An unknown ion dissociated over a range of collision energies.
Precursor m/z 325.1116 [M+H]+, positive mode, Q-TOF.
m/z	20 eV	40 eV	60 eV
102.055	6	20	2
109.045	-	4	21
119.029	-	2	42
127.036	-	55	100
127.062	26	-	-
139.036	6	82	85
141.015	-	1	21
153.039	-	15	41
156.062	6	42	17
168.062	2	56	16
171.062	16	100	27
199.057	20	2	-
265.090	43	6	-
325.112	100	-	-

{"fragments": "265.090 C12H11F2N4O+, 199.057 C10H9F2O2+, 171.062 C9H9F2O+, 168.062 C9H8F2N+, 156.062 C8H8F2N+, 139.036 C8H5F2+, 127.062 C4H7N4O+, 119.029 C8H4F+", "formula": "C14H14F2N4O3", "smiles": "COC(=O)C(C)(NC(=O)Cn1cncn1)c1cc(F)ccc1F"}
